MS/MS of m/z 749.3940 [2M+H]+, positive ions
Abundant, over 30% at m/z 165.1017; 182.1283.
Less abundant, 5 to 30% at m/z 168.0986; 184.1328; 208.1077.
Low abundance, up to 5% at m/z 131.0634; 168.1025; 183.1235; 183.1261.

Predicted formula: C17H25F3N4O2
Major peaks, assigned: 208.1077 C10H14N3O2+; 182.1283 C9H16N3O+; 165.1017 C9H13N2O+
Connectivity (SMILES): CCc1n[nH]c(=O)c(CNC(=O)NC2CCC(C(F)(F)F)CC2)c1CC
MS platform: Bruker timsTOF Pro 2
Collision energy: 60 eV
Collision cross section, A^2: 267.1
